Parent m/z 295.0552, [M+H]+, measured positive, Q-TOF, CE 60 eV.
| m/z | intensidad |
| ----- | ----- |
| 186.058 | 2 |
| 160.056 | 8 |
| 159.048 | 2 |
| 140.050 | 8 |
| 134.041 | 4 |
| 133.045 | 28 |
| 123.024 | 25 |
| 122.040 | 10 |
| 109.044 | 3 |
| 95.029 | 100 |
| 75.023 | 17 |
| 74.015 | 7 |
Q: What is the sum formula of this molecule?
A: C13H11FN2O3S
Q: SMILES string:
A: CS(=O)(=O)c1ccc(NC(=O)c2cccc(F)c2)cn1
